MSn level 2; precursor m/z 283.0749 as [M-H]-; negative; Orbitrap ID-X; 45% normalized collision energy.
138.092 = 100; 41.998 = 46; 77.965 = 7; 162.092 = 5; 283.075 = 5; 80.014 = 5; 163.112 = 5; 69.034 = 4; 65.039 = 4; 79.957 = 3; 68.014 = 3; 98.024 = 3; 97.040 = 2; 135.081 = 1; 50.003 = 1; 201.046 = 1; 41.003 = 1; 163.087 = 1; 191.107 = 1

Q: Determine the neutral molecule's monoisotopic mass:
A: 284.0831
Q: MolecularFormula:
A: C12H16N2O4S
Q: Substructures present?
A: amide, sulfonamide
Q: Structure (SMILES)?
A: O=C(NS(=O)(=O)Cc1ccon1)C1CC2CCC1C2
